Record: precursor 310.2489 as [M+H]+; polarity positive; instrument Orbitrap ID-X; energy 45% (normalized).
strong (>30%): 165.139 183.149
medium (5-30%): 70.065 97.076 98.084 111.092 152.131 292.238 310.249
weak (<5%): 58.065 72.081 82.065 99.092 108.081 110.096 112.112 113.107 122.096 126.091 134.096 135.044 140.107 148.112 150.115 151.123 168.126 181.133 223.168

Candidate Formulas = C17H31N3O2 (0.0 ppm), C10H31N9S (-2.2 ppm), C12H32ClN7 (+2.8 ppm), C14H32FN3O3 (-3.7 ppm), C10H28FN9O (+5.0 ppm)
Formula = C17H31N3O2
Fragments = 183.149 C10H19N2O+; 165.139 C10H17N2+; 97.076 C5H9N2+
Smiles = O=C(CN1CCN(CC(O)C2CC2)CC1)N1CCCCCC1
